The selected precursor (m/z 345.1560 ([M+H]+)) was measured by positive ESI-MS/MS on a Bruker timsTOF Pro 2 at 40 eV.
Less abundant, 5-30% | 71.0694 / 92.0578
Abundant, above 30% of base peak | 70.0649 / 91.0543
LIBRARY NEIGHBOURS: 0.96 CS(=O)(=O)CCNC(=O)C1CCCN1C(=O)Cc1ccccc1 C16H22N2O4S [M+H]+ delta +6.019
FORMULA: C17H20N4O4
FRAGMENTS: 91.0543 C7H7+, 70.0649 C4H8N+
RDBE: 10
SMILES: O=C(NCCc1nc(=O)o[nH]1)C1CCCN1C(=O)Cc1ccccc1
